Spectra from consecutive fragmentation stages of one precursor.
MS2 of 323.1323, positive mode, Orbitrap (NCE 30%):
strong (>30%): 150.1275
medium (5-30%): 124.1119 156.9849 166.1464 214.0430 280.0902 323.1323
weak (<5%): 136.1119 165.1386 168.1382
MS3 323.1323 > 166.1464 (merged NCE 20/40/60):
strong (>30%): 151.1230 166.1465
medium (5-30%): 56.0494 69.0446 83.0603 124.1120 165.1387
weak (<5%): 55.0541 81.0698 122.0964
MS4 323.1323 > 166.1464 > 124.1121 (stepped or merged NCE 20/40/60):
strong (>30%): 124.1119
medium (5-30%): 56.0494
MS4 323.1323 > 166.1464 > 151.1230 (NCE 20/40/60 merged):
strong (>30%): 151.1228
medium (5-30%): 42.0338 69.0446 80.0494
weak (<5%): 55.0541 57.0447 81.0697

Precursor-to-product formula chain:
C17H21ClFN2O+ -(C7H3ClFO)-> C10H18N2+ -(C2H4N)-> C8H14N+
C17H21ClFN2O+ -(C7H3ClFO)-> C10H18N2+ -(CH3)-> C9H15N2+
Question: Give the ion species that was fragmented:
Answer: [M+H]+
Question: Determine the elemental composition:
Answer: C17H20ClFN2O
Question: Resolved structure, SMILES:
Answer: O=C(c1ccc(F)cc1Cl)N1CC(N2CC3CCCC3C2)C1
